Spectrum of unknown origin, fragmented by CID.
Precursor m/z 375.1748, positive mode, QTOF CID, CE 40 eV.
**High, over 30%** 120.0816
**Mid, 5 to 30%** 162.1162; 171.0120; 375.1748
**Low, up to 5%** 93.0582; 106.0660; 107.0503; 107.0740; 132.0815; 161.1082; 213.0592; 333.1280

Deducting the [M+H]+ adduct from the precursor gives 375.1748 - 1.0073 = 374.1675 Da.
Formula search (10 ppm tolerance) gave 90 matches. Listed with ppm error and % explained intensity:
C20H26N2O3S +3.0 ppm, 100%
C12H22N8O6 +3.5 ppm, 100%
C16H26N2O8 -3.7 ppm, 100%
Equal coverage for C20H26N2O3S and C12H22N8O6 in the MS/MS; the formula we report is C20H26N2O3S (+3.0 ppm, RDBE 9).
Can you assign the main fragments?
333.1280 C17H21N2O3S+, loss of propene (C3H6)
171.0120 C7H7O3S+, loss of C13H20N2
162.1162 C10H14N2+, loss of C10H13O3S
161.1082 C10H13N2+, loss of C10H14O3S
120.0816 C8H10N+, loss of C12H17NO3S
Assign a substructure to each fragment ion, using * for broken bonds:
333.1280 *Oc1ccc(S(=O)(=O)N2CCC(c3ccncc3)CC2)cc1C
171.0120 *Oc1ccc(S(*)(=O)=O)cc1C
162.1162 *N1CCC(c2ccncc2)CC1
161.1082 *N1CCC(c2ccncc2)CC1
Compound: Cc1cc(S(=O)(=O)N2CCC(c3ccncc3)CC2)ccc1OC(C)C; Formula: C20H26N2O3S
